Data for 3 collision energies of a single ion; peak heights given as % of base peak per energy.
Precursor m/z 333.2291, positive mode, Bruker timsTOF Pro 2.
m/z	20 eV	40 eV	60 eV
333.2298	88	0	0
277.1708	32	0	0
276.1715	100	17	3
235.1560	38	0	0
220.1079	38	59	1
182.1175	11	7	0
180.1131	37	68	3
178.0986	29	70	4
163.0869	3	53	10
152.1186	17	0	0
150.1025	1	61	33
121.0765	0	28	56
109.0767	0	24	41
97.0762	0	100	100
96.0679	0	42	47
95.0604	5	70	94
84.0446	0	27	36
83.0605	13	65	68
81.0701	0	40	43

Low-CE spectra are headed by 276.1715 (C15H22N3O2+); high-CE spectra are headed by 97.0762 (C5H9N2+).
Question: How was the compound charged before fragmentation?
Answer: [M+H]+
Question: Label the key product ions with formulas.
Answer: 276.1715 C15H22N3O2+; 235.1560 C12H19N4O+; 220.1079 C11H14N3O2+; 182.1175 C10H16NO2+; 180.1131 C9H14N3O+; 178.0986 C9H12N3O+; 163.0869 C9H11N2O+; 152.1186 C8H14N3+
Question: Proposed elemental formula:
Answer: C18H28N4O2
Question: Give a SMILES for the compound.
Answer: C1(NC2COC(C)(C)C2)CCC(=O)N(C2CC2)C1c1nccn1C
